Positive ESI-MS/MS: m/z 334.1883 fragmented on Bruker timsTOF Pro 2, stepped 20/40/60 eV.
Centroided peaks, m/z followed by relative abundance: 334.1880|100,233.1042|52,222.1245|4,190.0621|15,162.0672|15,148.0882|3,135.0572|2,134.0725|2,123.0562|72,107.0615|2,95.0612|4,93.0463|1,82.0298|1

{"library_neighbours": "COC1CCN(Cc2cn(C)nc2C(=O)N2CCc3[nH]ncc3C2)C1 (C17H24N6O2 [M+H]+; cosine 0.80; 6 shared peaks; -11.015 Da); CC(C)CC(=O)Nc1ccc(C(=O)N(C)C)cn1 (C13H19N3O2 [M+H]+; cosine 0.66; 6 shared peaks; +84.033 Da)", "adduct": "[M+H]+", "neutral_mass": "333.1801", "formula": "C16H23N5O3", "smiles": "COC1CCN(Cc2cn(C)nc2C(=O)N(C)Cc2ccon2)C1"}
